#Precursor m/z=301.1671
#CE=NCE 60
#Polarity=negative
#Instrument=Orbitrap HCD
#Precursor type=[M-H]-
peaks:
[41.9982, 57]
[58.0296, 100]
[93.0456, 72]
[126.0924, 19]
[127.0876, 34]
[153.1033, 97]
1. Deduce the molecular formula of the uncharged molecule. C16H22N4O2
2. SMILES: CC(=O)N1CCC(C(=O)NC2CN(c3ccccn3)C2)CC1
